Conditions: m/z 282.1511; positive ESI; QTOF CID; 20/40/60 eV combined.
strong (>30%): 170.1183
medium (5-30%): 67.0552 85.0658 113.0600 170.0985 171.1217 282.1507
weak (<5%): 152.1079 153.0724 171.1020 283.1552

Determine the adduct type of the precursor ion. [M+H]+. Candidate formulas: C12H21F2NO4 (-0.1 ppm), C15H20FNO3 (+3.9 ppm), C12H25Cl2N3 (+4.5 ppm), C8H17F2N7O2 (+9.4 ppm); 16 CHNOPSFCl formulas within 10 ppm. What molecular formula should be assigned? C15H20FNO3. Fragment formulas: 170.1183 C9H16NO2+; 170.0985 C9H13FNO+; 113.0600 C6H9O2+; 85.0658 C5H9O+; 67.0552 C5H7+. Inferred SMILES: CC(CNC(=O)C1CCOCC1)Oc1ccc(F)cc1. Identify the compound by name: N-[2-(4-fluorophenoxy)propyl]oxane-4-carboxamide.
